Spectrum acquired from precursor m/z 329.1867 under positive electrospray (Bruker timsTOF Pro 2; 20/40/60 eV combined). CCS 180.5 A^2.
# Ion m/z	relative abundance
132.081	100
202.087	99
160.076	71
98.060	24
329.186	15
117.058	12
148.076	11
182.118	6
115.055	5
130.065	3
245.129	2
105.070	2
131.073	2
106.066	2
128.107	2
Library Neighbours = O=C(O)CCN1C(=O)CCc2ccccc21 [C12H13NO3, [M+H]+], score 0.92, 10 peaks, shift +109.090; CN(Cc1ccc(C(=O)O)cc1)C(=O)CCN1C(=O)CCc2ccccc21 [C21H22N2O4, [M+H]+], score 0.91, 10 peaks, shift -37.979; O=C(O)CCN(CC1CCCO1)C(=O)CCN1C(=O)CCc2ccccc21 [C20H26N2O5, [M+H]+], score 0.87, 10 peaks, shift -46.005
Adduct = [M+H]+
Formula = C19H24N2O3
Fragments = 202.087 C12H12NO2+, 160.076 C10H10NO+, 132.081 C9H10N+
Smiles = O=C1CCc2ccccc2N1CCC(=O)N1CCOCC1C1CC1
